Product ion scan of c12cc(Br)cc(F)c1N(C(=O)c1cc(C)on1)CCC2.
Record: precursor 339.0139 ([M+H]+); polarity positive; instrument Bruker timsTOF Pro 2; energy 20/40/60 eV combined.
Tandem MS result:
110.024 [1.00]
148.057 [0.08]
178.067 [0.15]
228.990 [0.09]
260.096 [0.32]
339.014 [0.22]
